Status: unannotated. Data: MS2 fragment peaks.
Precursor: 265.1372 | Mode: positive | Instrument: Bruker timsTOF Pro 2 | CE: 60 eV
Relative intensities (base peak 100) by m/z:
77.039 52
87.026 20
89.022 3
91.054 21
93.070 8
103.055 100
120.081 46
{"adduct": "[M+H]+", "formula": "C14H20N2OS", "groups": "amide, primary amine, thioether, benzene ring", "smiles": "CN(C(=O)C(N)Cc1ccccc1)C1CCSC1"}
